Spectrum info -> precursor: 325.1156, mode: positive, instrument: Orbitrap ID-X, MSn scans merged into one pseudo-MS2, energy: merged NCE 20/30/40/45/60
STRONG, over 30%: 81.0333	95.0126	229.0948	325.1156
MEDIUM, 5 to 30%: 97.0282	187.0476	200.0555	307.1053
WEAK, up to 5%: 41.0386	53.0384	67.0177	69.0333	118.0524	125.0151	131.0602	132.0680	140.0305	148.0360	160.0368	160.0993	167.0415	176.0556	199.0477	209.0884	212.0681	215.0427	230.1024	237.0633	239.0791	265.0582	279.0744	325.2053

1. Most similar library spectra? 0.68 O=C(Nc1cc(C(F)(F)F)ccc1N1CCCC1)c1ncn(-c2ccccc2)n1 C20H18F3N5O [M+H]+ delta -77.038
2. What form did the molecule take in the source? [M+H]+
3. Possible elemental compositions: C16H15F3N2O2 (-0.7 ppm), C7H17F4N6O2P (-1.1 ppm), C13H19ClF6 (+1.2 ppm), C14H20N4OS2 (+1.5 ppm), C13H25ClN2OS2 (-4.2 ppm); 32 CHNOPSFCl formulas within 5 ppm
4. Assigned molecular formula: C16H15F3N2O2
5. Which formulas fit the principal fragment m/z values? 229.0948 C11H12F3N2+, 200.0555 C9H7F3N2+, 187.0476 C8H6F3N2+, 97.0282 C5H5O2+, 95.0126 C5H3O2+
6. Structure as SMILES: O=C(Nc1cc(C(F)(F)F)ccc1N1CCCC1)c1ccco1
